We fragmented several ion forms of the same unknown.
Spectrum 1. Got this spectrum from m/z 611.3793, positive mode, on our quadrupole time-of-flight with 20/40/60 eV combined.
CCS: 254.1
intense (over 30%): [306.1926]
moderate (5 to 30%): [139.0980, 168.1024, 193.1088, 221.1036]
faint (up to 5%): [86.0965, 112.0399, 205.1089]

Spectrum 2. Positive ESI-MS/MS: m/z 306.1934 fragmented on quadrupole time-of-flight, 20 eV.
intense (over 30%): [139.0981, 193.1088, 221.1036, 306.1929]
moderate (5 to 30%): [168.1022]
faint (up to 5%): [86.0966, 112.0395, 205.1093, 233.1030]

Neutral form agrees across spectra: 305.1860 from 611.3793 as [2M+H]+, 305.1861 from 306.1934 as [M+H]+.
- Neutral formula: C15H23N5O2
- Fragment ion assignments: from the [2M+H]+ precursor, 306.1926 C15H24N5O2+; 221.1036 C10H13N4O2+; 193.1088 C9H13N4O+; 168.1024 C9H14NO2+; 139.0980 C6H11N4+
- What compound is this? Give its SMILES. CC1CN(C(=O)C2CC(=O)N(CC(C)C)C2)c2ncnn2C1
- Can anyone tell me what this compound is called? 4-{6-methyl-4H,5H,6H,7H-[1,2,4]triazolo[1,5-a]pyrimidine-4-carbonyl}-1-(2-methylpropyl)pyrrolidin-2-one
